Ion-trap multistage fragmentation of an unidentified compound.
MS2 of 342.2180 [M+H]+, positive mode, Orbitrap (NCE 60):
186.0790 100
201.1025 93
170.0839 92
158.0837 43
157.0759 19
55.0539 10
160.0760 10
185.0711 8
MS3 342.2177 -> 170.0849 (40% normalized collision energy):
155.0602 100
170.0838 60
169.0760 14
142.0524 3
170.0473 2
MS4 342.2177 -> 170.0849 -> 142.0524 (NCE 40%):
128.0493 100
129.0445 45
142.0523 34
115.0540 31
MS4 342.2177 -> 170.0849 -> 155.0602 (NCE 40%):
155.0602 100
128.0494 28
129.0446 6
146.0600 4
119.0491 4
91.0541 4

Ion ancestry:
C20H28N3O2+ -(C9H18NO2)-> C11H10N2+ -(C2H4)-> C9H6N2+
C20H28N3O2+ -(C9H18NO2)-> C11H10N2+ -(CH3)-> C10H7N2+
Which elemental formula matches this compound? C20H27N3O2. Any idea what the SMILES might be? COc1ccc(C(NC(=O)C2CCCCCC2)c2nccn2C)cc1.
